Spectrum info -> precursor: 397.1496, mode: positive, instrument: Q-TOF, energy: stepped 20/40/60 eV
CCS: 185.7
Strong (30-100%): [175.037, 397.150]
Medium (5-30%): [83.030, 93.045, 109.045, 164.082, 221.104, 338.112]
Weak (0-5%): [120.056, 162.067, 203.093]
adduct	[M+H]+
neutral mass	396.1409
precursor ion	C18H20F3N4O3+
fragments	338.112 C16H15F3N3O2+; 221.104 C10H13N4O2+; 175.037 C8H6F3O+
formula	C18H19F3N4O3
rdbe	10
groups	amide, aniline nitrogen, benzene ring, morpholine, pyrimidine, trifluoromethyl
smiles	N1(c2nccc(C(=O)N(C)Cc3cccc(OC(F)(F)F)c3)n2)CCOCC1
